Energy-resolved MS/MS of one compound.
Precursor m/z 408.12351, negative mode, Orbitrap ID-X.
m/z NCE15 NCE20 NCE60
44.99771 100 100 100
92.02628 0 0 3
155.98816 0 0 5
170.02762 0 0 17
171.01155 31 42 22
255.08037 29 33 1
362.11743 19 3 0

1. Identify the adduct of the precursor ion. [M+HCOO]-
2. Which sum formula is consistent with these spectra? C17H21N3O4S
3. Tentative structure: CC(N)CC(=O)NCc1cccnc1Oc1cccc(S(C)(=O)=O)c1
